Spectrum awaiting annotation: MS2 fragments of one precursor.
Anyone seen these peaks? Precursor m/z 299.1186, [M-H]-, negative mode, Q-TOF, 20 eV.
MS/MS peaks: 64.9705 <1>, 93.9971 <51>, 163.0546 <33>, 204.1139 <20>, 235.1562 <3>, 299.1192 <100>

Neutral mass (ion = [M-H]-): 299.1186 + 1.0073 = 300.1259 Da.
We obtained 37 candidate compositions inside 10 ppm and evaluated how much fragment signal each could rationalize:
C12H20N4O3S +0.9 ppm, 100%
C9H21FN4O4S -2.9 ppm, 100%
C10H25N2O4PS -4.6 ppm, 100%
C11H25ClN2O3S -5.2 ppm, 100%
Result: C12H20N4O3S (+0.9 ppm, RDBE 5). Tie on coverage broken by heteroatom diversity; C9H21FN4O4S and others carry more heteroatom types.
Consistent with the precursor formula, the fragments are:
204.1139 C11H14N3O-, loss of CH5NO2S
163.0546 C5H11N2O2S-, loss of C7H8N2O
93.9971 CH4NO2S-, loss of C11H15N3O
Assign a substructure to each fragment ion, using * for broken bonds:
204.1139 *C1CCN(C(=O)c2cn[nH]c2C(C)C)C1
163.0546 *N1CCC(S(=O)(=O)NC)C1
93.9971 *S(=O)(=O)NC
Correct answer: CNS(=O)(=O)C1CCN(C(=O)c2cn[nH]c2C(C)C)C1 with formula C12H20N4O3S
